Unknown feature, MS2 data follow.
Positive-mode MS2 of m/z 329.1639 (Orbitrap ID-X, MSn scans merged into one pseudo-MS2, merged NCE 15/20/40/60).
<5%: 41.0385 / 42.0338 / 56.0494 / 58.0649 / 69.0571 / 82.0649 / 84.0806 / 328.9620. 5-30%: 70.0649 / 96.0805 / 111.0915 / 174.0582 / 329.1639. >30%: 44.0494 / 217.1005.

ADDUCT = [M+H]+
FORMULA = C14H24N4O3S
SMILES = CC(C)c1noc(CN2CCC(NS(=O)(=O)C3CC3)CC2)n1
NAME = N-(1-{[3-(propan-2-yl)-1,2,4-oxadiazol-5-yl]methyl}piperidin-4-yl)cyclopropanesulfonamide
